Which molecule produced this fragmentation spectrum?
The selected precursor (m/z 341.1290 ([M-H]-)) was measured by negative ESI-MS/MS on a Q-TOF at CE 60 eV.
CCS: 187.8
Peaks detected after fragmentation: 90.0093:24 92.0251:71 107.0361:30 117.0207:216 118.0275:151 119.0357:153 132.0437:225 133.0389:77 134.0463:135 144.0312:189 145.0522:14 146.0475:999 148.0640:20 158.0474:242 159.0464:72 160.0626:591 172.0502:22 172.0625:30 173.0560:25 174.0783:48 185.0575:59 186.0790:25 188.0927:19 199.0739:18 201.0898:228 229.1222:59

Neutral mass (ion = [M-H]-): 341.1290 + 1.0073 = 342.1363 Da.
Mass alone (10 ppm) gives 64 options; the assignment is C17H19ClN6, error +0.9 ppm, RDBE 11.
Working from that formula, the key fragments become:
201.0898 C9H9N6-, loss of C8H9Cl
160.0626 C7H6N5-, loss of C10H12ClN
158.0474 C7H4N5-, loss of C10H14ClN
146.0475 C6H4N5-, loss of C11H14ClN
132.0437 C6H4N4-, loss of C11H14ClN2
Possible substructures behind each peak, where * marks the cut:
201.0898 *N1CCN(c2ncnc3nc[nH]c23)CC1
Assigned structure CC(c1ccccc1Cl)N1CCN(c2ncnc3nc[nH]c23)CC1; molecular formula C17H19ClN6.
Any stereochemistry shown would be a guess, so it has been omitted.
